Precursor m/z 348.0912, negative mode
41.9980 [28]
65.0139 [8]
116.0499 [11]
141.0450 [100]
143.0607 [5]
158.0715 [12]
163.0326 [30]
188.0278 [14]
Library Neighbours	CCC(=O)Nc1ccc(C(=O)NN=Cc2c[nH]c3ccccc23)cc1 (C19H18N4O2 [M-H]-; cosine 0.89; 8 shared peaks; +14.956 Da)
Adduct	[M-H]-
Formula	C18H15N5OS
Precursor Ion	C18H14N5OS-
Smiles	c1(-c2ccc(C)s2)cc(C(=O)NN=Cc2c[nH]c3ccccc23)n[nH]1
Instrument	Orbitrap ID-X
Collision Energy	60% (normalized)
